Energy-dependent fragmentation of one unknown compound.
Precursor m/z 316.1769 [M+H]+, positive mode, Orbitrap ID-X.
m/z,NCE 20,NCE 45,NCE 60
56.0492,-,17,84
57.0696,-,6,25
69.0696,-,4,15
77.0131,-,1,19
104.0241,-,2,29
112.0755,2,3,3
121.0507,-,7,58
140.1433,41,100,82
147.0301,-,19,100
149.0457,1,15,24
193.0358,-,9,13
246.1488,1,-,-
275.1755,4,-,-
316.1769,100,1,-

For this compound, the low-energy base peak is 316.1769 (C16H22N5O2+) and the high-energy base peak is 147.0301 (C6H3N4O+).
Fragment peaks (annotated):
149.0457 C6H5N4O+, 147.0301 C6H3N4O+, 140.1433 C9H18N+, 121.0507 C5H5N4+, 69.0696 C5H9+, 57.0696 C4H9+, 56.0492 C3H6N+
Suggest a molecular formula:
C16H21N5O2
In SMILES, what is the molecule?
CC(C)(C)C1CCN(C(=O)c2nc3cncnc3[nH]c2=O)CC1
